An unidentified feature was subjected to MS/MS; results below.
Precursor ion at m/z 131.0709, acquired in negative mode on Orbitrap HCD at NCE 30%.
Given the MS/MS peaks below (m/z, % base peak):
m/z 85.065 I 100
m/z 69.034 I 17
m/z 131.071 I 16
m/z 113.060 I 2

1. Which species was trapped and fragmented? [M-H]-
2. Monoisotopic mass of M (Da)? 132.0786
3. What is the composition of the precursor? C6H11O3-
4. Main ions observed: 85.065 C5H9O-, 69.034 C4H5O-
5. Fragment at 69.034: C4H5O-
6. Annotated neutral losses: CH2O2 (formic acid (or H2O + CO)) to 85.065
7. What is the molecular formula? C6H12O3
8. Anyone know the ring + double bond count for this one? 1
9. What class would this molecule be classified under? Fatty Acyls / Fatty acids and conjugates
10. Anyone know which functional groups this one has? carboxylic acid; alcohol
11. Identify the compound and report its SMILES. C(O)(CC(C)C)C(=O)O
12. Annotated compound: (R)-2-Hydroxy-4-methylpentanoic acid
